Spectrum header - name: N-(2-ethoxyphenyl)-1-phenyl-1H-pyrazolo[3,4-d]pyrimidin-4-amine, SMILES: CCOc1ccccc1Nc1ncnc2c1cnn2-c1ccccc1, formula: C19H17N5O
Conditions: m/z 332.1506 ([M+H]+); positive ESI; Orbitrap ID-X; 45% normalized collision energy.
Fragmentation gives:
ProductMz,I,assignment
332.151,65.3,C19H18N5O+
304.119,69.5,C17H14N5O+
302.104,66.8,C17H12N5O+
286.109,100.0,C17H12N5+
